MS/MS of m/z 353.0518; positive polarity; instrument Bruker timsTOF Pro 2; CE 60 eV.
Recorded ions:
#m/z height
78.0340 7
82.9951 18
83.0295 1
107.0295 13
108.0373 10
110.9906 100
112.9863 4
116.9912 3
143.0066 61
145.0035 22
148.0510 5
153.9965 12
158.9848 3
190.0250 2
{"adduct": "[M+H]+", "formula": "C16H14ClFN2O2S", "groups": "amide; benzene ring; thiophene; aryl fluoride; aryl chloride", "smiles": "NC(=O)c1ccc(C(=O)N(Cc2c(F)cccc2Cl)C2CC2)s1"}
